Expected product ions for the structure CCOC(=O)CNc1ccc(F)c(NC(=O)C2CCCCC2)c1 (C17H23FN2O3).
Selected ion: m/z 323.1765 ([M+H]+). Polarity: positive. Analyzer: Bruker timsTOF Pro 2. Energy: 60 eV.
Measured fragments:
strong (>30%): 111.048 139.067
medium (5-30%): 83.086 92.050 110.040 126.059
weak (<5%): 90.035 119.061 138.059 140.051 229.134 249.140
